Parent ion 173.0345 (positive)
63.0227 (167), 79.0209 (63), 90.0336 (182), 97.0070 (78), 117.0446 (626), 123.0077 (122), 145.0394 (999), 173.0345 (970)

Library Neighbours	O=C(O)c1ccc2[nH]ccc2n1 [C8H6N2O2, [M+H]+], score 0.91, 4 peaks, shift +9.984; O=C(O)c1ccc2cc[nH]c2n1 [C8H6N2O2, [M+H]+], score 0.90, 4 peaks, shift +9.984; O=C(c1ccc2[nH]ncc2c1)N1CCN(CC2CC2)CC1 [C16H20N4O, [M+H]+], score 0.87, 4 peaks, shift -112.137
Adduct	[M+H-H2O]+
Candidate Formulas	C9H6N2O3 (-0.3 ppm), C6H10ClF3O (+3.0 ppm), C5H10F3O2P (+3.9 ppm); 4 CHNOPSFCl formulas within 5 ppm
Formula	C9H6N2O3
Precursor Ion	C9H5N2O2+
Fragments	145.0394 C8H5N2O+; 117.0446 C7H5N2+
Class	Diazanaphthalenes
Groups	carboxylic acid, pyridine
Smiles	O=C(O)c1c[nH]c2ccncc2c1=O
Name	4-HYDROXY-1,6-NAPHTHYRIDINE-3-CARBOXYLIC ACID
Instrument	Orbitrap ID-X, MSn scans merged into one pseudo-MS2
Collision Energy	merged NCE 20/30/40/60
